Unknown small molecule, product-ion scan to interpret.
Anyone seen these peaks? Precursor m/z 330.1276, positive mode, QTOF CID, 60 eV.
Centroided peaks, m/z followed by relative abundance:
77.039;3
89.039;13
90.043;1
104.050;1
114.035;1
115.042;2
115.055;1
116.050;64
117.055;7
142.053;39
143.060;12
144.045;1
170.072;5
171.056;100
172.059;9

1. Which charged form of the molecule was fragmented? [M+H]+
2. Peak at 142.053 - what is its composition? C9H6N2+
3. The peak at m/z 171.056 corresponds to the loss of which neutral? C7H13NOS
4. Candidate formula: C17H19N3O2S
5. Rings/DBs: 10
6. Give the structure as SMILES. O=C(c1ccn(-c2ccccc2)n1)N1CCSC2COCCC21
7. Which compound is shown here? 3-{octahydropyrano[3,4-b][1,4]thiazine-1-carbonyl}-1-phenyl-1H-pyrazole
